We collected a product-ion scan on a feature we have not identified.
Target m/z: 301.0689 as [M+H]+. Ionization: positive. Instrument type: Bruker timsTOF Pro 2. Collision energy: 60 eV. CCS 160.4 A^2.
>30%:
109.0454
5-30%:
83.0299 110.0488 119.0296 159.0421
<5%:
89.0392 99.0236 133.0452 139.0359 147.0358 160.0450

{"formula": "C14H11F3O4", "smiles": "O(Cc1ccccc1C(F)(F)F)c1coc(CO)cc1=O", "name": "2-(hydroxymethyl)-5-{[2-(trifluoromethyl)phenyl]methoxy}-4H-pyran-4-one"}
